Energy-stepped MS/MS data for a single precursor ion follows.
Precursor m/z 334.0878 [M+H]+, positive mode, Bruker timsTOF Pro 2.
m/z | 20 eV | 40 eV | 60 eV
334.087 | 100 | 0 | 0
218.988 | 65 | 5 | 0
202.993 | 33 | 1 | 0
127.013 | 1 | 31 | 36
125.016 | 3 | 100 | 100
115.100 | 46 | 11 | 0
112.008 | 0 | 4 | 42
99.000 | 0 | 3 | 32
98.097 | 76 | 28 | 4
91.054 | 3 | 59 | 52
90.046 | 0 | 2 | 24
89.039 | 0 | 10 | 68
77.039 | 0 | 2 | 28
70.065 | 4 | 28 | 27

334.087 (C14H21ClNO4S+) dominates at low energy and 125.016 (C7H6Cl+) at high energy.
formula	C14H20ClNO4S
smiles	COc1cc(C)c(Cl)cc1S(=O)(=O)N1CC(C)OC(C)C1
